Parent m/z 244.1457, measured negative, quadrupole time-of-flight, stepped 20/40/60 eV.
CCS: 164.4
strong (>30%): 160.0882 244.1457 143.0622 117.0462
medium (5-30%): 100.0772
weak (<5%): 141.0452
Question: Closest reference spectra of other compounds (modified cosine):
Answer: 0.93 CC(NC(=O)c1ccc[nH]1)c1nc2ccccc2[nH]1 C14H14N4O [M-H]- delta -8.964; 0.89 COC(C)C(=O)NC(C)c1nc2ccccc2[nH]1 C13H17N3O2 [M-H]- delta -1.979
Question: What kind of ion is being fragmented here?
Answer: [M-H]-
Question: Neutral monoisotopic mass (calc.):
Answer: 245.1528
Question: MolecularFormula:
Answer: C14H19N3O
Question: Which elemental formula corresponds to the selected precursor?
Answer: C14H18N3O-
Question: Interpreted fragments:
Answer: 160.0882 C9H10N3-, 143.0622 C9H7N2-, 141.0452 C9H5N2-, 117.0462 C7H5N2-, 100.0772 C5H10NO-
Question: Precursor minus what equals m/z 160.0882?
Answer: C5H8O
Question: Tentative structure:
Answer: CCCCC(=O)NC(C)c1nc2ccccc2[nH]1
